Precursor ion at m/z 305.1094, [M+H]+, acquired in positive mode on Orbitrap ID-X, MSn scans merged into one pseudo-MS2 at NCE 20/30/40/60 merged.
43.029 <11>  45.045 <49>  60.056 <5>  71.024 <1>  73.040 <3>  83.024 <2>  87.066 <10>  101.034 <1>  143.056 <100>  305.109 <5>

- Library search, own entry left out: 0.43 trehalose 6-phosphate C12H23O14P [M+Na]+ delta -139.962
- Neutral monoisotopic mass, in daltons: 304.1019
- Possible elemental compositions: C10H16N4O7 (+0.7 ppm), C11H15ClF2N6 (+2.1 ppm), C11H23ClFO4P (+4.8 ppm); 27 CHNOPSFCl formulas within 5 ppm
- Give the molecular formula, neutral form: C10H16N4O7
- Which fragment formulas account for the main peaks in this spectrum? 143.056 C4H7N4O2+
- Annotation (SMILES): Nc1nc(=O)c(OC2OC(CO)C(O)C(O)C2O)c(N)[nH]1
- Best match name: Vicine
- Organism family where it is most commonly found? Fabaceae
